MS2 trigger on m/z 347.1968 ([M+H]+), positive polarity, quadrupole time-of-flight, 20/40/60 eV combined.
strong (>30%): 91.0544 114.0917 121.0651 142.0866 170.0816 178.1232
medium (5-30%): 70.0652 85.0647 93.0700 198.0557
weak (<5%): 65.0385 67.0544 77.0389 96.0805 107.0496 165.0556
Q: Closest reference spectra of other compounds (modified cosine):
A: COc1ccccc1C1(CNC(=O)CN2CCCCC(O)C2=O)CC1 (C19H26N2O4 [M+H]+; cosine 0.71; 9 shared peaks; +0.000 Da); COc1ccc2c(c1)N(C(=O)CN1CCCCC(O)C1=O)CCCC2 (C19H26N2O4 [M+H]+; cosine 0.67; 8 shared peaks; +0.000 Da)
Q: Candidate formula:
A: C19H26N2O4
Q: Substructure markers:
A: 91.0544 = benzyl/tropylium
Q: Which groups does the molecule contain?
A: amide, lactam, alcohol, methoxy, benzene ring
Q: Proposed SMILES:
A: COc1ccccc1CN(C(=O)CN1CCCCC(O)C1=O)C1CC1
Q: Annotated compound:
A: N-cyclopropyl-2-(3-hydroxy-2-oxoazepan-1-yl)-N-[(2-methoxyphenyl)methyl]acetamide
